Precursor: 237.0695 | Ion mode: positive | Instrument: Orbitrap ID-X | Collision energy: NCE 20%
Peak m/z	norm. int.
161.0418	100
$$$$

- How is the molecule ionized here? [M+H]+
- Formula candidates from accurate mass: C11H12N2O2S (+1.2 ppm), C9H14FO4P (+3.6 ppm), C8H13FN2O3S (-3.7 ppm), C6H13ClN6S (+4.8 ppm); 10 CHNOPSFCl formulas within 5 ppm
- Suggest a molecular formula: C11H12N2O2S
- Contained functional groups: urea; benzene ring; thiophene
- Structure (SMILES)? CC(c1cc2ccccc2s1)N(O)C(N)=O
- Chemical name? Zileuton
